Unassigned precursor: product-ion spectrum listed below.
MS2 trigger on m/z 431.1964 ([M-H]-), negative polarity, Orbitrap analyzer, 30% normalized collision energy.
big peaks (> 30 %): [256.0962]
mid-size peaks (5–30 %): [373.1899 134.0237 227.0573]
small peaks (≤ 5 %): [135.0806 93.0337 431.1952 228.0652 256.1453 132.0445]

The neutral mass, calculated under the [M-H]- assumption, is 431.1964 + 1.0073 = 432.2037 Da.
Candidate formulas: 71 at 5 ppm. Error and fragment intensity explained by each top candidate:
C20H29N6O3P -0.5 ppm, 100%
C19H25FN8O3 +0.7 ppm, 100%
C26H28N2O4 -2.8 ppm, 100%
Coverage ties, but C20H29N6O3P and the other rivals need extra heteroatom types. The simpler C26H28N2O4 is right (-2.8 ppm; RDBE 14).
Peak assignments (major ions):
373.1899 C24H25N2O2-, loss of C2H2O2
256.0962 C15H14NO3-, loss of C11H13NO
227.0573 C13H9NO3-, loss of C13H18NO
134.0237 C7H4NO2-, loss of C19H23NO2
Each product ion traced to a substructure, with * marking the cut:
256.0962 *Oc1ccc(C(=O)Nc2ccccc2OCC)cc1
227.0573 *Oc1ccc(C(=O)Nc2ccccc2O*)cc1
Correct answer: CCOc1ccccc1NC(=O)c1ccc(OCC(=O)Nc2ccccc2C(C)C)cc1 with formula C26H28N2O4
